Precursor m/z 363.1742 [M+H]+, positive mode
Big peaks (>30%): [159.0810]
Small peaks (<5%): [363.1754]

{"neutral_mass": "362.1664", "formula": "C19H26N2O3S", "fragments": "159.0810 C11H11O+", "rdbe": "8", "smiles": "Cc1cc2cc(CN3CCCN(S(=O)(=O)C4CC4)CC3)oc2cc1C", "instrument": "Bruker timsTOF Pro 2", "collision_energy": "20 eV", "ccs": "188.9"}
